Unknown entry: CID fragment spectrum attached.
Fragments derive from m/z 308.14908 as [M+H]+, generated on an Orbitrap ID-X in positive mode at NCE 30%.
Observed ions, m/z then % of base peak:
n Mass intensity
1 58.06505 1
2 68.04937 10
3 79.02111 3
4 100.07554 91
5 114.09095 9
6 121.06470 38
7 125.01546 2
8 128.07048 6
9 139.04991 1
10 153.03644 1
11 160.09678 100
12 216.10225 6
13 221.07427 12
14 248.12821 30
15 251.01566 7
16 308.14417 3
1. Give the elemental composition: C16H21NO5
2. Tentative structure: COC(=O)C1CC(OC)CN1C(=O)Cc1cccc(OC)c1
